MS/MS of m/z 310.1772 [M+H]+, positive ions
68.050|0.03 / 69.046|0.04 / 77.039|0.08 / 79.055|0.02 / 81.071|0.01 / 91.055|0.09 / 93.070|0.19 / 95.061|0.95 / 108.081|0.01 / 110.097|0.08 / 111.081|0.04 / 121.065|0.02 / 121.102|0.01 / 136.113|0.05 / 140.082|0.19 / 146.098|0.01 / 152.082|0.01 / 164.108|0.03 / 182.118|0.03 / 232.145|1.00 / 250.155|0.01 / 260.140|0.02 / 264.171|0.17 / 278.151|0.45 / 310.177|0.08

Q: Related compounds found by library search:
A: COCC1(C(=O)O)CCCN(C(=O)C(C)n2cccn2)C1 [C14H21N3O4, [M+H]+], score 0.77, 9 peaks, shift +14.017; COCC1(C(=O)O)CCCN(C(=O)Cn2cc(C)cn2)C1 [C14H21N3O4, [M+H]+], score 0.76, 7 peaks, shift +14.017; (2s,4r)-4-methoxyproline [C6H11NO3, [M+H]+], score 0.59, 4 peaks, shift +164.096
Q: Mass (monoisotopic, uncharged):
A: 309.1689
Q: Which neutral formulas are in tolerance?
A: C12H24FN3O5 (-0.2 ppm), C16H19N7 (-0.9 ppm), C13H28NO5P (-1.9 ppm), C14H28ClNO4 (-2.5 ppm), C15H23N3O4 (+3.5 ppm); 22 CHNOPSFCl formulas within 10 ppm
Q: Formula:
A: C15H23N3O4
Q: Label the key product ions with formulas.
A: 278.151 C14H20N3O3+, 232.145 C13H18N3O+, 95.061 C5H7N2+
Q: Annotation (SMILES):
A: COC1CCCC(C(NC(=O)C(C)n2cccn2)C(=O)O)C1
Q: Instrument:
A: Bruker timsTOF Pro 2
Q: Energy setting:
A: 20/40/60 eV combined
